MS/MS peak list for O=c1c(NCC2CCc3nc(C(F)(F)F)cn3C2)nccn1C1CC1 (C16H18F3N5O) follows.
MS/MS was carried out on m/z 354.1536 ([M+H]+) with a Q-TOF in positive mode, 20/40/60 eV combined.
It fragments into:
MAJOR [over 30%]: 354.154 [C16H19F3N5O+]
MODERATE [5 to 30%]: 150.067 [C7H8N3O+]	163.069	164.082 [C8H10N3O+]	183.073 [C9H9F2N2+]	203.079 [C9H10F3N2+]	204.113 [C11H14N3O+]	314.141 [C16H17FN5O+]	334.148 [C16H18F2N5O+]
MINOR [up to 5%]: 136.053	162.067 [C8H8N3O+]	337.126 [C16H16F3N4O+]
CCS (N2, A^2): 172.7
